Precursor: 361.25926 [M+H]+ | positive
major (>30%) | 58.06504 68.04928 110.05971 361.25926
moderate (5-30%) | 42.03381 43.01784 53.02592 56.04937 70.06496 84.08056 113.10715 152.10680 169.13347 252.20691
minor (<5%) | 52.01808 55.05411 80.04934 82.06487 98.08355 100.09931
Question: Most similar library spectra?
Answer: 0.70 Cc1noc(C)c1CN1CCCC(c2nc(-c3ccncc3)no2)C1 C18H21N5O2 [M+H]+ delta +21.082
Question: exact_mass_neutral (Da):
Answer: 360.2525
Question: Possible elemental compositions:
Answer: C10H30F2N10O2 (-0.4 ppm), C20H32N4O2 (-1.5 ppm), C19H36O6 (+2.2 ppm), C17H33FN4O3 (-4.7 ppm); 9 CHNOPSFCl formulas within 5 ppm
Question: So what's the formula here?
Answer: C20H32N4O2
Question: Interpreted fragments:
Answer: 169.13347 C9H17N2O+, 152.10680 C9H14NO+, 113.10715 C6H13N2+, 110.05971 C6H8NO+, 70.06496 C4H8N+, 68.04928 C4H6N+, 58.06504 C3H8N+, 43.01784 C2H3O+
Question: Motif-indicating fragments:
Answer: 84.08056 = tetrahydropyridinium (piperidine type)
Question: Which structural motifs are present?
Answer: tertiary amine; piperidine; piperazine; alkyne
Question: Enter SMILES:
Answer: Cc1noc(C)c1CN1CCC(OCC#CCN2CCN(C)CC2)CC1
Question: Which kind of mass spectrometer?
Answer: Orbitrap ID-X, MSn scans merged into one pseudo-MS2
Question: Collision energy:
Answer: merged NCE 20/40/45/60
